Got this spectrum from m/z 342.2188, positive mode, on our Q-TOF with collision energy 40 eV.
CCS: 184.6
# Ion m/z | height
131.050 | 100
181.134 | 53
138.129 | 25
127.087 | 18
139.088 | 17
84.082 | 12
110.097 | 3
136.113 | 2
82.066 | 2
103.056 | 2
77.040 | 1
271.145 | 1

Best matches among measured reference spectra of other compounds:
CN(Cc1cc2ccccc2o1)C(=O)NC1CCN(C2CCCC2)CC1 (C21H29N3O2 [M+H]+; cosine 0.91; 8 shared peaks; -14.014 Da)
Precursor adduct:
[M+H]+
Top-ranked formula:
C20H27N3O2
Major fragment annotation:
181.134 C10H17N2O+, 138.129 C9H16N+, 131.050 C9H7O+
What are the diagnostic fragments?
84.082 = tetrahydropyridinium (piperidine type)
Which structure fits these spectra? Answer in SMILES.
CN(Cc1cc2ccccc2o1)C(=O)NC1CCN(CC2CC2)CC1
